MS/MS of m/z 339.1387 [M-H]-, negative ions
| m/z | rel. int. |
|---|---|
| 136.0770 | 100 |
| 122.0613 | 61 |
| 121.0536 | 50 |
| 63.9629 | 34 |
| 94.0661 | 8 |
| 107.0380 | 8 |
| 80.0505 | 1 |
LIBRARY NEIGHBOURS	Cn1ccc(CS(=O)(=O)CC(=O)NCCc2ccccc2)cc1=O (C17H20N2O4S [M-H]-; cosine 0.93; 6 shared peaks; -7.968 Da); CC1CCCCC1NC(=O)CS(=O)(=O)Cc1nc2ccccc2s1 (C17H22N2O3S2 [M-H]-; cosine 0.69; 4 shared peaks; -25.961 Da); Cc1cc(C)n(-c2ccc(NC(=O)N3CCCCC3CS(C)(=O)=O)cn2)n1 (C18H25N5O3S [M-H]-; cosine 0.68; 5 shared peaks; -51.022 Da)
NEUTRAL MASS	340.1457
FORMULA	C16H24N2O4S
SMILES	Cn1ccc(CS(=O)(=O)CC(=O)NCC2CCCCC2)cc1=O
NAME	N-(cyclohexylmethyl)-2-[(1-methyl-2-oxo-1,2-dihydropyridin-4-yl)methanesulfonyl]acetamide
INSTRUMENT	Bruker timsTOF Pro 2
COLLISION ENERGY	40 eV
CCS	182.8
